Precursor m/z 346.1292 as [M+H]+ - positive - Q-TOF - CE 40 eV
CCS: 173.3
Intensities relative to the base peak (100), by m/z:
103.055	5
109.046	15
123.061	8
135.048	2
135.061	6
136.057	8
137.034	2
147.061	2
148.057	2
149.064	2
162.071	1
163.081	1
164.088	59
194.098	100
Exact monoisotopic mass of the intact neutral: 345.1213. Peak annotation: 194.098 C11H13FNO+. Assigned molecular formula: C14H15F4N5O. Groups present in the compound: tertiary amine; benzene ring; morpholine; trifluoromethyl; aryl fluoride. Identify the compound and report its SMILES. Fc1ccccc1C1CN(Cc2nnnn2CC(F)(F)F)CCO1. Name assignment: 2-(2-fluorophenyl)-4-{[1-(2,2,2-trifluoroethyl)-1H-1,2,3,4-tetrazol-5-yl]methyl}morpholine.
